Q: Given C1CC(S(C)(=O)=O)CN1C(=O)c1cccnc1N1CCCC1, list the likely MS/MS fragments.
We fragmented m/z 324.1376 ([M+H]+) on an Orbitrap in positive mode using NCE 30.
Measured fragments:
**intense [above 30% of base peak]** 175.0867
**moderate [5-30%]** 140.0163, 157.0760
**faint [below 5%]** 251.0853
